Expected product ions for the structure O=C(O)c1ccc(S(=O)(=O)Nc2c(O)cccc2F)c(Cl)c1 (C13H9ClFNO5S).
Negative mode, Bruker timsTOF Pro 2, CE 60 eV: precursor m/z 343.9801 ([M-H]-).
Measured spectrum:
75.024 100 C6H3-
90.035 4 C6H4N-
116.014 4
119.014 45 C7H3O2-
126.036 3 C6H5FNO-
126.995 8 C6H4ClO-
136.020 19
152.051 4
199.044 4
Ion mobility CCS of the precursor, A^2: 166.5
